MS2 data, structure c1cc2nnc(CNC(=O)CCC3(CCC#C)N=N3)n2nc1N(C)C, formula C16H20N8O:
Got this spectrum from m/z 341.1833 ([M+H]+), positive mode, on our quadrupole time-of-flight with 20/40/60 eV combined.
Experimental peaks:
TALL: 176.0937 [C8H10N5+] 193.1202 [C8H13N6+]. MEDIUM: 93.0449 [C5H5N2+] 164.0936 [C7H10N5+]. SHORT: 77.0383 [C6H5+] 78.0339 [C5H4N+] 79.0287 [C4H3N2+] 82.0648 [C5H8N+] 105.0574 [C7H7N+] 121.0538 313.1778 [C16H21N6O+].
CCS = 178.8
